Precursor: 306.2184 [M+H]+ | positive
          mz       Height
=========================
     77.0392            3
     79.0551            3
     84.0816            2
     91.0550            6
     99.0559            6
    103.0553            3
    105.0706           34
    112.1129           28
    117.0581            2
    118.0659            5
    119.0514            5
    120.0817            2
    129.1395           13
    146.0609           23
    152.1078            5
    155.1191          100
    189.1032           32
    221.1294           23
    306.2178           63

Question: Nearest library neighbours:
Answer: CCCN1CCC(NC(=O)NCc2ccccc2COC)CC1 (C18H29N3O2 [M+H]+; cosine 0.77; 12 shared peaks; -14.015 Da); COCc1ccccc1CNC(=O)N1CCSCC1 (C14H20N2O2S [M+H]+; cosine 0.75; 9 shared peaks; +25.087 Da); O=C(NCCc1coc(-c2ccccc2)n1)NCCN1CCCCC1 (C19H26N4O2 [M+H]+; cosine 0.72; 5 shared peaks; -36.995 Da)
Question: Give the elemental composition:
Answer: C17H27N3O2
Question: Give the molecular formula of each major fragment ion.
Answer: 189.1032 C11H13N2O+; 155.1191 C8H15N2O+; 105.0706 C8H9+
Question: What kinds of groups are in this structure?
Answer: methoxy, tertiary amine, urea, benzene ring, piperidine
Question: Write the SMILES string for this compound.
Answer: c1ccc(CNC(=O)NCCN2CCCCC2)c(COC)c1
Question: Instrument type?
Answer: Bruker timsTOF Pro 2
Question: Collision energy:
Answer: stepped 20/40/60 eV
Question: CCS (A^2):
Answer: 173.3
